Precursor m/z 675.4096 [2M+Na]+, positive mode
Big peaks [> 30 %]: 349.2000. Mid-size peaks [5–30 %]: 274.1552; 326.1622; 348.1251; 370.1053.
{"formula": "C19H26N4O", "instrument": "Bruker timsTOF Pro 2", "collision_energy": "40 eV", "ccs": "253.0"}
